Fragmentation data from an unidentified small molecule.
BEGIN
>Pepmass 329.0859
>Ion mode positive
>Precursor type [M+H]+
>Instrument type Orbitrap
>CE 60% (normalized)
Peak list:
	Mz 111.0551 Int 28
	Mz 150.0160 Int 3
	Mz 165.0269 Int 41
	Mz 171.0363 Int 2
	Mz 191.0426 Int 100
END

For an [M+H]+ ion, the uncharged species has mass 329.0859 - 1.0073 = 328.0786 Da.
Of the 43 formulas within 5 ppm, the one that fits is C13H11F3N4O3 (+0.9 ppm, RDBE 9).
Candidate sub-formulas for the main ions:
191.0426 C7H6F3N2O+, loss of C6H6N2O2
165.0269 C5H4F3N2O+, loss of C8H8N2O2
111.0551 C5H7N2O+, loss of C8H5F3N2O2
Substructure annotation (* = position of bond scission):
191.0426 *C(C)n1nc(C(F)(F)F)ccc1=O
165.0269 *n1nc(C(F)(F)F)ccc1=O
111.0551 *Nc1ncccc1O
Best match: CC(C(=O)Nc1ncccc1O)n1nc(C(F)(F)F)ccc1=O [C13H11F3N4O3]
Configuration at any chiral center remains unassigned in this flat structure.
